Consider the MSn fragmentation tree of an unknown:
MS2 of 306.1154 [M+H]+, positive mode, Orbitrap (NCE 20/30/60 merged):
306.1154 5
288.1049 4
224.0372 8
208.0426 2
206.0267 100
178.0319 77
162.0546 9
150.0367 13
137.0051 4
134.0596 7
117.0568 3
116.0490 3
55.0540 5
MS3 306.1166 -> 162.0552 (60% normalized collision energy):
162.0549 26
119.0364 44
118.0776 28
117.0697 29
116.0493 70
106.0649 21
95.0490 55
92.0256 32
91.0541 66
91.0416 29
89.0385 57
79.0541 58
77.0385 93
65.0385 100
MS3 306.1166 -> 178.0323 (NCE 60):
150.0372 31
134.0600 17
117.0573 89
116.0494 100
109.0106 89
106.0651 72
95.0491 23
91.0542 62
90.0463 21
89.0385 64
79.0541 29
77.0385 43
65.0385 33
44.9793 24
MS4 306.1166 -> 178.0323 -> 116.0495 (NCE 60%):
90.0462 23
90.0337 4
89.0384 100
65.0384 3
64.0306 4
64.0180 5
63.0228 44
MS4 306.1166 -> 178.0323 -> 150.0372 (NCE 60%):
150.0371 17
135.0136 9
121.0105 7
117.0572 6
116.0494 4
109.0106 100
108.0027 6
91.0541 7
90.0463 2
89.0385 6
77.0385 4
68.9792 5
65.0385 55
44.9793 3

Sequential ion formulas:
C16H20NO3S+ -(C7H12OS)-> C9H8NO2+
C16H20NO3S+ -(C7H12O2)-> C9H8NOS+ -(CH2OS)-> C8H6N+
C16H20NO3S+ -(C7H12O2)-> C9H8NOS+ -(CO)-> C8H8NS+
{"formula": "C16H19NO3S", "smiles": "Cn1c(=O)c([S+]([O-])C2CCCCC2)c(O)c2ccccc21"}
